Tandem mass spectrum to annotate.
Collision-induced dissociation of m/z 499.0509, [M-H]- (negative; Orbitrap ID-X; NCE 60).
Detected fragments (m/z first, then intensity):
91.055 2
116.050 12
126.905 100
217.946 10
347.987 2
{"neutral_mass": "500.0597", "precursor_ion": "C23H20IN2O3-", "fragments": "217.946 C6H5IN-, 126.905 I-, 116.050 C8H6N-", "diagnostic_ions": "126.905 = iodide", "formula": "C23H21IN2O3", "rdbe": "14", "groups": "carboxylic acid, amide, secondary amine, benzene ring", "smiles": "O=C(O)c1cc(I)ccc1NC(=O)C(Cc1ccccc1)NCc1ccccc1"}
